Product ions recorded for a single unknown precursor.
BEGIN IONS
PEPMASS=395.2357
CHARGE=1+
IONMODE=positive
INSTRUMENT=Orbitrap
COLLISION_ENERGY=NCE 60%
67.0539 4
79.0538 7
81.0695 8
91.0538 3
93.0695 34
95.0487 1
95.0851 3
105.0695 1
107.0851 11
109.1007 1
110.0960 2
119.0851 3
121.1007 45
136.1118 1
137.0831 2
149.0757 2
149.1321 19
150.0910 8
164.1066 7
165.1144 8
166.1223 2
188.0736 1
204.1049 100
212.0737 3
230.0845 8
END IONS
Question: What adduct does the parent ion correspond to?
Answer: [M+H]+
Question: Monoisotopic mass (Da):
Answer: 394.2290
Question: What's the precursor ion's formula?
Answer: C21H35N2O3S+
Question: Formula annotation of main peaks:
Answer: 204.1049 C9H18NO2S+, 121.1007 C9H13+, 93.0695 C7H9+
Question: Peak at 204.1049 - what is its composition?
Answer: C9H18NO2S+
Question: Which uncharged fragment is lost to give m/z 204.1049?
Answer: C12H17NO
Question: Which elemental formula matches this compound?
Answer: C21H34N2O3S
Question: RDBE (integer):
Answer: 6
Question: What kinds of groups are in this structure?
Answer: urea, piperidine
Question: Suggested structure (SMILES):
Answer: C1CS(=O)(=O)CCC12CCN(C(=O)NCC13CC4CC(CC(C4)C1)C3)CC2
